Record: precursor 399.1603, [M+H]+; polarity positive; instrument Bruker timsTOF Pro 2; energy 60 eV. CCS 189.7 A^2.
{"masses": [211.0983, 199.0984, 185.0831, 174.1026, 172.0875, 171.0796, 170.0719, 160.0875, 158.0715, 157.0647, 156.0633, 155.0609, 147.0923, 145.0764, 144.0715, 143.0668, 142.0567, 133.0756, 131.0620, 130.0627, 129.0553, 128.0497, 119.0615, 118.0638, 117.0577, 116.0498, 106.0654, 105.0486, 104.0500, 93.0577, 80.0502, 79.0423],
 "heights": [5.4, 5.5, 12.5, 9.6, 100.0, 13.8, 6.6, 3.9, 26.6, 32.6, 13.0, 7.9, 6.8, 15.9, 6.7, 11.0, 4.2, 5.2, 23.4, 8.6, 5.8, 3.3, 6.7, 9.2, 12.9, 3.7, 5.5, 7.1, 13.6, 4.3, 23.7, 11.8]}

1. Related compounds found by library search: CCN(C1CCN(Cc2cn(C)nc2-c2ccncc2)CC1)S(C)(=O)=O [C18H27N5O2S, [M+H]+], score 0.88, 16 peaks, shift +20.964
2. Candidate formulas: C19H19F5N4 (+0.1 ppm), C19H22N6O2S (+1.3 ppm), C17H32FO3PS2 (+3.9 ppm); 138 CHNOPSFCl formulas within 10 ppm
3. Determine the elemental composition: C19H22N6O2S
4. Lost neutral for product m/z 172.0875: C9H13N3O2S
5. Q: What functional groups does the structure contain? tertiary amine; sulfonamide; pyridine; piperazine; pyrazole
6. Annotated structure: Cn1cc(CN2CCN(S(=O)(=O)c3cccnc3)CC2)c(-c2ccncc2)n1
